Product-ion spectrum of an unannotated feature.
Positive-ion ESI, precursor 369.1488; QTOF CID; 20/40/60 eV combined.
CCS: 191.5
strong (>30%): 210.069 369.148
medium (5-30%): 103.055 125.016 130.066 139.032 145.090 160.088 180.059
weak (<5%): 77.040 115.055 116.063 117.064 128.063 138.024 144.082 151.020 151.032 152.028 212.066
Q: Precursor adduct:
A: [M+H]+
Q: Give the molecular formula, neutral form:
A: C20H21ClN4O
Q: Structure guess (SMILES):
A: Cn1c(CN2CCOC(c3ccc(Cl)cc3)C2)nnc1-c1ccccc1
